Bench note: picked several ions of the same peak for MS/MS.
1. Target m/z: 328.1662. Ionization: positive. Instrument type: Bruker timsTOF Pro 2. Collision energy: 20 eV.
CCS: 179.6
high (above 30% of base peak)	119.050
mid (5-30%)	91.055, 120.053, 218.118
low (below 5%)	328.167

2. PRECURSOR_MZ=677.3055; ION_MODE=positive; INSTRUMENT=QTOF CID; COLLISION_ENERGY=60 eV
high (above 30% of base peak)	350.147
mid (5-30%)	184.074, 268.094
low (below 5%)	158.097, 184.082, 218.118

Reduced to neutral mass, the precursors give 327.1589 from 328.1662 as [M+H]+, 327.1581 from 677.3055 as [2M+Na]+.
Formula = C18H21N3O3
Fragments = from the [2M+Na]+ precursor, 350.147 C18H21N3NaO3+, 218.118 C13H16NO2+, 184.074 C10H11NNaO+
Smiles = Cc1cccc(C(=O)N2CCOC(C)C2c2nc(C3CC3)no2)c1
